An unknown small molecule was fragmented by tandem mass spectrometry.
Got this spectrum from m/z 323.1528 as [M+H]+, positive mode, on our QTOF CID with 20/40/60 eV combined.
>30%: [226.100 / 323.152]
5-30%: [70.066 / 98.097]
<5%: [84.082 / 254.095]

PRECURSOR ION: C17H24ClN2O2+
FRAGMENTS: 226.100 C12H17ClNO+; 98.097 C6H12N+; 70.066 C4H8N+
DIAGNOSTIC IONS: 70.066 = pyrrolinium (proline/pyrrolidine immonium)
FORMULA: C17H23ClN2O2
GROUPS: amide, secondary amine, benzene ring, piperidine, pyrrolidine, aryl chloride
SMILES: O=C(C1CCCN1)N1CCCC(COc2ccccc2Cl)C1
